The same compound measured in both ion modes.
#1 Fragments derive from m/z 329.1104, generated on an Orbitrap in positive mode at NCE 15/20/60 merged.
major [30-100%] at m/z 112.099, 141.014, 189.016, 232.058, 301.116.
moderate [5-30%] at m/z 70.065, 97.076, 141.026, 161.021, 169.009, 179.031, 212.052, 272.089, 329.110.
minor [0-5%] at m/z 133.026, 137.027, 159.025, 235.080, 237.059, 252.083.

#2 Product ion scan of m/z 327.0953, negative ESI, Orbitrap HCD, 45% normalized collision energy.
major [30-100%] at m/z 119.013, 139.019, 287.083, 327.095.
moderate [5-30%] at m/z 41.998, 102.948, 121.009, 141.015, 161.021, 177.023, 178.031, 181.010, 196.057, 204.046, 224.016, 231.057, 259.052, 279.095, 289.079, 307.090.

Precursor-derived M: 328.1031 from 329.1104 as [M+H]+, 328.1026 from 327.0953 as [M-H]-.
formula: C15H15F3N2O3
fragments: from the [M-H]- precursor, 307.090 C15H13F2N2O3-, 287.083 C15H12FN2O3-, 141.015 C7H3F2O-, 119.013 C7H3O2-, 41.998 CNO-
smiles: O=C(c1cc(O)ccc1C(F)(F)F)N1CCN(C2CC2)C(=O)C1
